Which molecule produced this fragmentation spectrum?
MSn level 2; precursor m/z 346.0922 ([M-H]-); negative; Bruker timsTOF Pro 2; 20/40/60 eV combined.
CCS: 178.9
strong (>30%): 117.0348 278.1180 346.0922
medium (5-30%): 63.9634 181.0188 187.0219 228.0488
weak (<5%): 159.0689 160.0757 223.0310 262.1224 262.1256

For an [M-H]- ion, the uncharged species has mass 346.0922 + 1.0073 = 347.0995 Da.
82 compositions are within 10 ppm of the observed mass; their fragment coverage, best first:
C18H18FNO3S +1.0 ppm, 100%
C12H19FN5O2PS +3.9 ppm, 100%
C21H17NO2S +4.3 ppm, 98%
C18H18FNO3S and C12H19FN5O2PS explain the fragments about equally well. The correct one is C18H18FNO3S (+1.0 ppm, RDBE 10).
Breaking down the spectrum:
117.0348 C8H5O-, loss of C10H12FNO2S
63.9634 O2S-, loss of C18H17FNO
Observed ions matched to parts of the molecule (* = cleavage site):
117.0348 *c1cc2ccccc2o1
Hence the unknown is Cc1ccc(CS(=O)(=O)NC(C)c2cc3ccccc3o2)c(F)c1, corresponding to C18H18FNO3S.
Stereochemistry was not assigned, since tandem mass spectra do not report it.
